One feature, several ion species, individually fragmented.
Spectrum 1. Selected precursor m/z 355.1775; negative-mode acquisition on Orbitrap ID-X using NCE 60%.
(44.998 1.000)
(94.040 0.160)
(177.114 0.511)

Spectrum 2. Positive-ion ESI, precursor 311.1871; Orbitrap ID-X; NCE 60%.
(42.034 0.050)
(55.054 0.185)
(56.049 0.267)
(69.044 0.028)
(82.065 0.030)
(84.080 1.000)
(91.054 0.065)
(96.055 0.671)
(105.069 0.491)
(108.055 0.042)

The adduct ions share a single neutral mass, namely 310.1793 from 355.1775 as [M+HCOO]-, 310.1798 from 311.1871 as [M+H]+.
- Best-fit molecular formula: C18H22N4O
- Major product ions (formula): from the [M+HCOO]- precursor, 177.114 C9H13N4-; 94.040 C4H4N3-
- In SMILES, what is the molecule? O=C(CCc1ccccc1)N1CCC(Nc2ccncn2)CC1
